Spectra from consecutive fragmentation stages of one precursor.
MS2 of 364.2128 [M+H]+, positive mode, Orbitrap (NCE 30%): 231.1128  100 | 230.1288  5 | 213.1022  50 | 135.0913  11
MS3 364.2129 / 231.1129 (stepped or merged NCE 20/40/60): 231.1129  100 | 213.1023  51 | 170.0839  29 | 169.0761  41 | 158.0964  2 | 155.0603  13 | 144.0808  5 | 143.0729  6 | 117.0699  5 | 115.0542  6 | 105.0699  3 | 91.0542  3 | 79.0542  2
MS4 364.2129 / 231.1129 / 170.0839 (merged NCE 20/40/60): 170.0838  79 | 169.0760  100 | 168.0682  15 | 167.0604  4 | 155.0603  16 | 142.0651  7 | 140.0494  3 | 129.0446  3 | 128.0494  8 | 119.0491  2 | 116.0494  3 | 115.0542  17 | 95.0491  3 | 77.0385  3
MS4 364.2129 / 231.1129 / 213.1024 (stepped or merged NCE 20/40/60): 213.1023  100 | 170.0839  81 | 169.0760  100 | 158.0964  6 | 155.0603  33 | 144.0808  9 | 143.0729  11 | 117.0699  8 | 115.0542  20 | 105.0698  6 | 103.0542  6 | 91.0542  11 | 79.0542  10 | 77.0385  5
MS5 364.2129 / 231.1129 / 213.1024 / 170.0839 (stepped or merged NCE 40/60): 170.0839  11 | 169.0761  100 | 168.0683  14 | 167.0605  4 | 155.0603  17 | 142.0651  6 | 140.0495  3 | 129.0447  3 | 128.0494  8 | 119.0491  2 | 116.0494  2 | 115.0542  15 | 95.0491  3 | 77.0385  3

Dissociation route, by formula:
C21H26N5O+, minus C10H13 gives C11H13N5O+, minus H3N3O gives C11H10N2+
C21H26N5O+, minus C10H13 gives C11H13N5O+, minus H2O gives C11H11N5+, minus HN3 gives C11H10N2+
Q: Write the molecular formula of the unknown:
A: C21H25N5O
Q: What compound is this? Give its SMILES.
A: c1(C2CCCCN2C(=O)c2cc(C)n(-c3cc(C)cc(C)c3)n2)cn[nH]c1
